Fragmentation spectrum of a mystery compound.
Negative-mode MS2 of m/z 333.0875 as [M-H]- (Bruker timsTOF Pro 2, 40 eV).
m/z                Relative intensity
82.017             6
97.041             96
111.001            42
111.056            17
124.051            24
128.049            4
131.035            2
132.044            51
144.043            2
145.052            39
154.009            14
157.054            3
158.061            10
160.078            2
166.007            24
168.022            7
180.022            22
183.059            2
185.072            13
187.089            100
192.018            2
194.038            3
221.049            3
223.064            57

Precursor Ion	C14H14ClN6O2-
Fragments	223.064 C11H12ClN2O-; 187.089 C11H11N2O-; 185.072 C11H9N2O-; 180.022 C9H7ClNO-; 166.007 C8H5ClNO-; 132.044 C8H6NO-; 111.056 C5H7N2O-; 111.001 C6H4Cl-
Formula	C14H15ClN6O2
Smiles	O=C(Cn1cnnn1)N1CCN(C(=O)c2cccc(Cl)c2)CC1
Name	1-[4-(3-chlorobenzoyl)piperazin-1-yl]-2-(1H-1,2,3,4-tetrazol-1-yl)ethan-1-one
